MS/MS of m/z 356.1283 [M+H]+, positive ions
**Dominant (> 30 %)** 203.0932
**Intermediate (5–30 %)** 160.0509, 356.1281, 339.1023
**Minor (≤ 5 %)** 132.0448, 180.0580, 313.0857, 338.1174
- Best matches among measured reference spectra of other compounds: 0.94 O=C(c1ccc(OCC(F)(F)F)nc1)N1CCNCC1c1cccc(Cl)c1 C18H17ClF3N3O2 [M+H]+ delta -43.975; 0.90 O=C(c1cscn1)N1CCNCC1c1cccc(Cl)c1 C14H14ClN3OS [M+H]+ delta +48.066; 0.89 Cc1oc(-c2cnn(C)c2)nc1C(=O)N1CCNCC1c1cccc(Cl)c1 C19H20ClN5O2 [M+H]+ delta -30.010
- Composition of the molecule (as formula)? C18H18ClN5O
- RDBE: 12
- Best-matching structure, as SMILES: Cn1nnc2ccc(C(=O)N3CCNCC3c3cccc(Cl)c3)cc21
- Which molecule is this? 6-[2-(3-chlorophenyl)piperazine-1-carbonyl]-1-methyl-1H-1,2,3-benzotriazole
- MS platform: Bruker timsTOF Pro 2
- Collision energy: 20 eV
- CCS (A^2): 192.4
